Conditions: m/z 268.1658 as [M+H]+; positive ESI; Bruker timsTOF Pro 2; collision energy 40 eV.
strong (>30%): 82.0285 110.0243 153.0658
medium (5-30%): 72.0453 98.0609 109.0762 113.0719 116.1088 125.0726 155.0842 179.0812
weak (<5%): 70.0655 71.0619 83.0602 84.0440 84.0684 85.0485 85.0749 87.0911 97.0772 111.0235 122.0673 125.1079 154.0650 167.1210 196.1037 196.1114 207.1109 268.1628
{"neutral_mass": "267.1583", "precursor_ion": "C13H22N3O3+", "fragments": "179.0812 C9H11N2O2+; 153.0658 C7H9N2O2+; 110.0243 C5H4NO2+; 98.0609 C5H8NO+; 82.0285 C4H4NO+", "formula": "C13H21N3O3", "groups": "amide; alcohol; tertiary amine; piperazine", "smiles": "CCC(CO)N1CCN(C(=O)c2cc(C)no2)CC1"}
